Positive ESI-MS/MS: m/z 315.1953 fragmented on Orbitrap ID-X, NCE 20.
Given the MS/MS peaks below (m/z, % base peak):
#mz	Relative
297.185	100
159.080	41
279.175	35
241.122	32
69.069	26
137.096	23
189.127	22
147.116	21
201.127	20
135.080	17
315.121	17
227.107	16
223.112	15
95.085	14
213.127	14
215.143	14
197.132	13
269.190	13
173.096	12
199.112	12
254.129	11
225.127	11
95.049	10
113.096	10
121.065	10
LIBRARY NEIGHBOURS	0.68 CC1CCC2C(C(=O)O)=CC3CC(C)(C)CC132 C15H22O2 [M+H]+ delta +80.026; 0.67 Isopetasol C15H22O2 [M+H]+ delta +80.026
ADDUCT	[M+H]+
FORMULA	C20H26O3
NEUTRAL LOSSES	H2O (water) to 297.185; H4O2 (two waters) to 279.175
NAME	4-Oxoretinoic acid
SMILES	CC(C=CC1=C(C)C(=O)CCC1(C)C)=CC=CC(C)=CC(=O)O
